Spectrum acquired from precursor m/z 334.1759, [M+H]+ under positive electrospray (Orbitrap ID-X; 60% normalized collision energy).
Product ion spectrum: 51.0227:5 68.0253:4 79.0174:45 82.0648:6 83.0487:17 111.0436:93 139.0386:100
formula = C17H23N3O4
smiles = N1(Cc2ccc(C(=O)OC)o2)CCC(c2nnc(C(C)C)o2)CC1
